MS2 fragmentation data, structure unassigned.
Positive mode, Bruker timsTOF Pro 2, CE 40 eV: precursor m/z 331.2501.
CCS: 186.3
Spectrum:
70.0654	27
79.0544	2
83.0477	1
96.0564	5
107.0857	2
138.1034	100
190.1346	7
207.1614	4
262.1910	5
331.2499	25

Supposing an [M+H]+ ion, M works out to 331.2501 - 1.0073 = 330.2428 Da.
10 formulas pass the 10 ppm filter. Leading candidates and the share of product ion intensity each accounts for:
C16H31FN4O2 -0.9 ppm, 97%
C17H35N2O2P -2.4 ppm, 100%
C19H30N4O +2.6 ppm, 100%
C18H35ClN2O -2.9 ppm, 98%
C12H27FN10 +7.3 ppm, 95%
Equal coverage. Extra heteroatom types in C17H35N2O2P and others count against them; C19H30N4O stands (+2.6 ppm, RDBE 7).
MS2 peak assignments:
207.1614 C11H19N4+, loss of C8H12O
190.1346 C11H16N3+, loss of C8H15NO
138.1034 C7H12N3+, loss of C12H19NO
96.0564 C4H6N3+, loss of C15H25NO
70.0654 C4H8N+, loss of C15H23N3O; pyrrolinium (proline/pyrrolidine immonium)
Rough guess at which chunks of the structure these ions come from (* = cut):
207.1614 *N1CCCC1c1nnc2n1CCCCC2
190.1346 *CCCC(*)c1nnc2n1CCCCC2
138.1034 *c1nnc2n1CCCCC2
70.0654 *C1CCCN1*
Answer: C19H30N4O, O=C(CCC1CCCC1)N1CCCC1c1nnc2n1CCCCC2
